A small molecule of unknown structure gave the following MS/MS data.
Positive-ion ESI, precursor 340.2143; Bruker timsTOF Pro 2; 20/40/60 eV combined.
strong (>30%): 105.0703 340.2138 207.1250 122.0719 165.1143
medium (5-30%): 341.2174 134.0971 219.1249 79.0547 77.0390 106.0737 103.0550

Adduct [M+H]+ -> M = 340.2143 - 1.0073 = 339.2070 Da
Considering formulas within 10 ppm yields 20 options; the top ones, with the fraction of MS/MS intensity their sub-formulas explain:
C16H26FN5O2 -0.1 ppm, 95%
C19H25N5O +3.3 ppm, 92%
C16H29N5OS -6.7 ppm, 92%
Rather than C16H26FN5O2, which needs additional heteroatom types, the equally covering C19H25N5O is selected (+3.3 ppm, RDBE 10).
What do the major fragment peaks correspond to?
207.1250 C10H15N4O+, loss of C9H11N
165.1143 C8H13N4+, loss of C11H13NO
134.0971 C9H12N+, loss of C10H14N4O
122.0719 C6H8N3+, loss of C13H18N2O
105.0703 C8H9+, loss of C11H17N5O
Bond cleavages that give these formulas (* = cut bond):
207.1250 *CC(=O)N1CCN(c2ncccn2)CC1
165.1143 *N1CCN(c2ncccn2)CC1
134.0971 *CNCc1cccc(C)c1
105.0703 *Cc1cccc(C)c1
Candidate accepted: Cc1cccc(CNCCC(=O)N2CCN(c3ncccn3)CC2)c1, C19H25N5O.
